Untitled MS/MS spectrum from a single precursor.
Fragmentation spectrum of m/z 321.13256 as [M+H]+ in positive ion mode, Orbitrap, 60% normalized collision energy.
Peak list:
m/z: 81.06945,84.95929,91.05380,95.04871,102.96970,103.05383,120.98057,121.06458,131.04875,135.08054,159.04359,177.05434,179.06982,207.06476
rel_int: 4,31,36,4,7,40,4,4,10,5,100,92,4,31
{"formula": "C17H20O6", "smiles": "COc1c(C)c2c(c(O)c1CC=C(C)CCC(=O)O)C(=O)OC2", "name": "mycophenolic acid", "main_genus": "Penicillium"}
